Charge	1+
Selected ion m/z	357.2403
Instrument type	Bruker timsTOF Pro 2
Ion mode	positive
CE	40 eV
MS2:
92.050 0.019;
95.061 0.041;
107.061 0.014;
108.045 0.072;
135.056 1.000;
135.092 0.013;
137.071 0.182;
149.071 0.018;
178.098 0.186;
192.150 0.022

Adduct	[M+H]+
Neutral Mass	356.2325
Formula	C19H28N6O
Precursor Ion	C19H29N6O+
Smiles	CNC(=O)c1cccnc1N(C)CC1CCCN(C)C1c1cnn(C)c1
